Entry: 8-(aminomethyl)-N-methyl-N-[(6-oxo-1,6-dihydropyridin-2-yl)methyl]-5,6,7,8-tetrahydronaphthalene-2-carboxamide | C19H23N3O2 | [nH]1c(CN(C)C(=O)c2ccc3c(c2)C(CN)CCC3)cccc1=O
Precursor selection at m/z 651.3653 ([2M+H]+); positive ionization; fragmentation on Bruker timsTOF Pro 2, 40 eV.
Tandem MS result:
# Product m/z	rel_int	Ion
171.081	3	C12H11O+
188.107	32	C12H14NO+
308.175	4	C19H22N3O+
309.158	4	C19H21N2O2+
326.187	100	C19H24N3O2+
CCS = 243.4
